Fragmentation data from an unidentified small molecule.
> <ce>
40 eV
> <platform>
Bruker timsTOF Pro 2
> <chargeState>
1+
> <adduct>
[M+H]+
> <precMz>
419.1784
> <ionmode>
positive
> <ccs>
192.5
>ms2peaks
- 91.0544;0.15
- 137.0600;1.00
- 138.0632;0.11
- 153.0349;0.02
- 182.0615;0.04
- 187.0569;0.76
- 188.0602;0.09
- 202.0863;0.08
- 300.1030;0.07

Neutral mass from [M+H]+: 419.1784 - 1.0073 = 418.1711 Da.
Accurate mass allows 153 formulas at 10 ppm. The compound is C22H24F2N2O4 (+1.7 ppm, 11 rings plus double bonds).
Product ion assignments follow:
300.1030 C17H15FNO3+, loss of C5H10FNO
202.0863 C12H12NO2+, loss of C10H13F2NO2
187.0569 C9H9F2O2+, loss of C13H16N2O2
137.0600 C8H9O2+, loss of C14H16F2N2O2
91.0544 C7H7+, loss of C15H18F2N2O4; benzyl/tropylium
Bond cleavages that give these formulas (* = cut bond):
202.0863 *C(=O)c1ccc(CN2CCCC2=O)cc1
187.0569 *Cc1ccc(OC(F)F)c(OC)c1
137.0600 *Cc1ccc(O*)c(OC)c1
91.0544 *Cc1ccc(*)cc1
Hence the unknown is COc1cc(CN(C)C(=O)c2ccc(CN3CCCC3=O)cc2)ccc1OC(F)F, corresponding to C22H24F2N2O4.
